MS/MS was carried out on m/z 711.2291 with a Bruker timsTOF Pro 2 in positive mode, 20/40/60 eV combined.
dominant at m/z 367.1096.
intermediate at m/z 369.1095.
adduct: [2M+Na]+
neutral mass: 344.1195
formula: C18H20N2O3S
rdbe: 10
